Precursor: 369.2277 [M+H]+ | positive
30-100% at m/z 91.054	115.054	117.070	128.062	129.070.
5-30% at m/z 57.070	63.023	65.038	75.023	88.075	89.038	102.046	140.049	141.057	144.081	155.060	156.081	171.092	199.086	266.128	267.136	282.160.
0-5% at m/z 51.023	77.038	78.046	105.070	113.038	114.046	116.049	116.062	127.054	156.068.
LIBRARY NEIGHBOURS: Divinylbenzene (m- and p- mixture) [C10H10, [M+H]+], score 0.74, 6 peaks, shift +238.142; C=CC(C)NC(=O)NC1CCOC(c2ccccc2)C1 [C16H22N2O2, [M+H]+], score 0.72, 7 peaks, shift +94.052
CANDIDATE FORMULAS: C18H32ClF3N2 (-0.5 ppm), C21H28N4O2 (-2.2 ppm), C14H28N10S (-4.0 ppm), C14H33N4O5P (+4.3 ppm); 21 CHNOPSFCl formulas within 5 ppm
FORMULA: C21H28N4O2
SMILES: Cc1ccc(C(CNc2oc(C(C)(C)C)nc2C#N)N2CCOCC2)cc1
NAME: 2-tert-butyl-5-{[2-(4-methylphenyl)-2-(morpholin-4-yl)ethyl]amino}-1,3-oxazole-4-carbonitrile
INSTRUMENT: Orbitrap ID-X, MSn scans merged into one pseudo-MS2
COLLISION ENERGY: stepped or merged NCE 20/30/40/60
